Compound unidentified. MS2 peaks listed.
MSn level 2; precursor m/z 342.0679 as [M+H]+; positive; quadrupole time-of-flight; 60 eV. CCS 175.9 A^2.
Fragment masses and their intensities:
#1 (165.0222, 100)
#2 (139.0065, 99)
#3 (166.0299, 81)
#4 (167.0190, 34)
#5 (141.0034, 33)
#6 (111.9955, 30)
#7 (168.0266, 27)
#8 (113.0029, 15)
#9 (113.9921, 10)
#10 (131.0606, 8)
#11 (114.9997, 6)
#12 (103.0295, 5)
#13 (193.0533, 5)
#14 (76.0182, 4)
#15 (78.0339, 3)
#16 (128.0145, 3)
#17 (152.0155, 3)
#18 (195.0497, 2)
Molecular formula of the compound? C14H16ClN3O3S
Molecular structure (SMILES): CC(C(=O)NC1CC1)S(=O)(=O)Cc1cn2cc(Cl)ccc2n1
Name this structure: 2-({6-chloroimidazo[1,2-a]pyridin-2-yl}methanesulfonyl)-N-cyclopropylpropanamide
